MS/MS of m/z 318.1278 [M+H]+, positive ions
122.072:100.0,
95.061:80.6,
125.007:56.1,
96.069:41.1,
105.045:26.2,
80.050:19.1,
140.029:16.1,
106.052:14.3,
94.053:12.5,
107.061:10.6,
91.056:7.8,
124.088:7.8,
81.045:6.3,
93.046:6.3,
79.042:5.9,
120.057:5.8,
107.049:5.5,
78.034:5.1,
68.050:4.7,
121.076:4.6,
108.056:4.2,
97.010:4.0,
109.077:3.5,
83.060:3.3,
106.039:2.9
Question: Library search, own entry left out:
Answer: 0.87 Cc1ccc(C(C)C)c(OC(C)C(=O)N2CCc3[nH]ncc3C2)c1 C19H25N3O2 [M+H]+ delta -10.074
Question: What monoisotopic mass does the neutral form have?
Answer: 317.1198
Question: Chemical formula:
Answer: C16H19N3O2S
Question: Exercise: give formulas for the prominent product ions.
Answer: 125.007 C6H5OS+, 122.072 C6H8N3+, 105.045 C6H5N2+, 96.069 C5H8N2+, 95.061 C5H7N2+
Question: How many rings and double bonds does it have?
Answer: 9
Question: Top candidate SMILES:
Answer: CSc1ccc(OC(C)C(=O)N2CCc3[nH]ncc3C2)cc1
Question: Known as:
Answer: 2-[4-(methylsulfanyl)phenoxy]-1-{1H,4H,5H,6H,7H-pyrazolo[4,3-c]pyridin-5-yl}propan-1-one
Question: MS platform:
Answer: Bruker timsTOF Pro 2
Question: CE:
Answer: 60 eV
Question: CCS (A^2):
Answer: 168.4
